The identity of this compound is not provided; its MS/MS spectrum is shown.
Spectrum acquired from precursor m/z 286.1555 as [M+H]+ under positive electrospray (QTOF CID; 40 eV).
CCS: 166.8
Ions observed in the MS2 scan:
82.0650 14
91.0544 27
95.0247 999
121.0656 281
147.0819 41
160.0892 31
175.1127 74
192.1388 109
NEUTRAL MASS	285.1477
DIAGNOSTIC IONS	121.0656 = methoxybenzyl, 91.0544 = benzyl/tropylium
FORMULA	C16H19N3O2
SMILES	COc1ccc(CC2CCN(C(=O)c3cc[nH]n3)C2)cc1
